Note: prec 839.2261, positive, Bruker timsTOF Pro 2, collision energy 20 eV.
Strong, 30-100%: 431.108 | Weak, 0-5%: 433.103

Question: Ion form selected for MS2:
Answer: [2M+Na]+
Question: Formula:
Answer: C19H24N2O4S2
